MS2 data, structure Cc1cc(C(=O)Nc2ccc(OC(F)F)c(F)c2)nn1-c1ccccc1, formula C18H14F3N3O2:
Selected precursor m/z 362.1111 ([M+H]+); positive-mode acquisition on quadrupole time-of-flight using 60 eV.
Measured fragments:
moz:294.103; y:3; label:C17H13FN3O+ | moz:185.072; y:71 | moz:157.076; y:5; label:C10H9N2+ | moz:156.069; y:10; label:C10H8N2+ |
moz:155.061; y:7 | moz:144.045; y:2 | moz:142.053; y:100; label:C9H6N2+ | moz:140.050; y:2; label:C7H7FNO+ |
moz:130.066; y:21 | moz:128.050; y:5; label:C6H7FNO+ | moz:118.064; y:4 | moz:116.050; y:29 |
moz:115.042; y:7 | moz:104.052; y:3 | moz:103.054; y:9 | moz:89.039; y:20 |
moz:77.039; y:6; label:C6H5+
Collision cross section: 187.3
